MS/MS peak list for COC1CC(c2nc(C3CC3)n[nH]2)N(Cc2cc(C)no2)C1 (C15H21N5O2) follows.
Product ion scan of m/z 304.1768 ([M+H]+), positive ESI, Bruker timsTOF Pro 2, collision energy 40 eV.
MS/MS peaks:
Tall (30-100%): 96.0452 [C5H6NO+],163.0875 [C9H11N2O+],195.1136 [C10H15N2O2+]
Medium (5-30%): 80.0503 [C5H6N+],94.0658 [C6H8N+],110.0720 [C5H8N3+],135.0925 [C8H11N2+],136.0885 [C7H10N3+],160.0876 [C9H10N3+],189.1141 [C10H13N4+],221.1407 [C11H17N4O+]
Short (0-5%): 86.0610 [C4H8NO+]
CCS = 173.0
